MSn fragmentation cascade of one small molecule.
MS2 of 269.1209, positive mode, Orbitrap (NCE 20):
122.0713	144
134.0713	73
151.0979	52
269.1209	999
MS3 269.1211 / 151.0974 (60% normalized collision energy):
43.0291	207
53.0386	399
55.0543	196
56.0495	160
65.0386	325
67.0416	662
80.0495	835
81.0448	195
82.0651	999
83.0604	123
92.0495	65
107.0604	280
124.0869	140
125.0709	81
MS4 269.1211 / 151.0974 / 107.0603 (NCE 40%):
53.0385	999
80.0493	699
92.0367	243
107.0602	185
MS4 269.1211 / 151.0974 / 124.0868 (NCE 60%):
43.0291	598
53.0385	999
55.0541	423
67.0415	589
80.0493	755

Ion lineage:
C12H15F2N4O+, minus C5H4F2O gives C7H11N4+, minus CH4N2 gives C6H7N2+
C12H15F2N4O+, minus C5H4F2O gives C7H11N4+, minus CHN gives C6H10N3+
Which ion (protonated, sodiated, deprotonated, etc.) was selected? [M+H]+. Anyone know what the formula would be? C12H14F2N4O. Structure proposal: Nc1ncc2c(n1)CCN(C(=O)C1CC1C(F)F)C2.
